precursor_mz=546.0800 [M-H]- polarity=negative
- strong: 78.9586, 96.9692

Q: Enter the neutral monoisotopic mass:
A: 547.0891
Q: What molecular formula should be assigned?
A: C23H20F2N5O5PS
Q: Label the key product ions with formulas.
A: 96.9692 H2O4P-; 78.9586 O3P-
Q: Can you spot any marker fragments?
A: 96.9692 = dihydrogen phosphate; 78.9586 = metaphosphate
Q: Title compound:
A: Fosravuconazole
Q: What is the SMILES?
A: CC(c1nc(-c2ccc(C#N)cc2)cs1)C(Cn1cncn1)(OCOP(=O)(O)O)c1ccc(F)cc1F
Q: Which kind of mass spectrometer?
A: Orbitrap ID-X
Q: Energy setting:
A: NCE 15/20/60 merged
